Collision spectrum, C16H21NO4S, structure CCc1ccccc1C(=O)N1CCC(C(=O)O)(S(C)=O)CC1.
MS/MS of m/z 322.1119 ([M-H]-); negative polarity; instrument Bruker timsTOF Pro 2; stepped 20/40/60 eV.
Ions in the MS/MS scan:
|Ion m/z|Rel. Int.|assignment|
|---:|---:|---:|
|101.0061|257|C4H5OS-|
|148.0768|999|C9H10NO-|
|212.1084|20|C14H14NO-|
|214.1234|75|C14H16NO-|
|228.1389|33|C15H18NO-|
|244.0797|75|C14H14NOS-|
|258.1125|62|C15H16NO3-|
|262.0904|205|C14H16NO2S-|
|278.1217|429|C15H20NO2S-|
|322.1131|39|C16H20NO4S-|
